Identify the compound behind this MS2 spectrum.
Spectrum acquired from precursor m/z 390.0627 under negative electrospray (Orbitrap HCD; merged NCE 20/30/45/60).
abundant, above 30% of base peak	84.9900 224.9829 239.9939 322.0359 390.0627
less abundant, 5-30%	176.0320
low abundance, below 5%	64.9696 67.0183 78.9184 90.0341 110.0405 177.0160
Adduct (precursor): [M-H]-
Mass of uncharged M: 391.0701
Precursor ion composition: C16H15F3NO5S-
Dominant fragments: 322.0359 C15H10F2NO3S-; 84.9900 CF3O-; 64.9696 HO2S-
What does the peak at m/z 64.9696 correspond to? HO2S-
Neutral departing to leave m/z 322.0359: CH5FO2
Formula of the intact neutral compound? C16H16F3NO5S
Ring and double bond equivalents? 8
Which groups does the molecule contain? alcohol, sulfonamide, benzene ring, furan, trifluoromethyl
Best-matching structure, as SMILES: O=S(=O)(NCC(O)(c1ccco1)C1CC1)c1ccc(OC(F)(F)F)cc1
